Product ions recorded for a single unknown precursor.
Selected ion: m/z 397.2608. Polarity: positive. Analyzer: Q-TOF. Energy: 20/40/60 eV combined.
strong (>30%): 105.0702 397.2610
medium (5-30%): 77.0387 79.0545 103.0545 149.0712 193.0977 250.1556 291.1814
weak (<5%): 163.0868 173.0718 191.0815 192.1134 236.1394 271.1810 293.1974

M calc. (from [M+H]+): 397.2608 - 1.0073 = 396.2535 Da
Got 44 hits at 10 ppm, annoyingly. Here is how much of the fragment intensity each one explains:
C20H33FN4O3 -0.4 ppm, 95%
C21H37N2O3P -1.7 ppm, 86%
C23H32N4O2 +2.5 ppm, 96%
C20H36N4O2S -6.0 ppm, 95%
Equal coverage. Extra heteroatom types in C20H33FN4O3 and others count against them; C23H32N4O2 stands (+2.5 ppm, RDBE 10).
Peak-by-peak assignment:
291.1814 C15H23N4O2+, loss of C8H10
250.1556 C13H20N3O2+, loss of C10H13N
193.0977 C10H13N2O2+, loss of C13H20N2
149.0712 C8H9N2O+, loss of C15H24N2O
105.0702 C8H9+, loss of C15H24N4O2
79.0545 C6H7+, loss of C17H26N4O2
77.0387 C6H5+, loss of C17H28N4O2; phenyl
Give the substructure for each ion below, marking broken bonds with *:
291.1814 *N1CCCN(C(=O)c2nn(C)c3c2CC(C)OC3C)CC1
193.0977 *C(=O)c1nn(C)c2c1CC(C)OC2C
105.0702 *Cc1ccccc1C
79.0545 *c1ccccc1*
Correct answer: Cc1ccccc1CN1CCCN(C(=O)c2nn(C)c3c2CC(C)OC3C)CC1 with formula C23H32N4O2
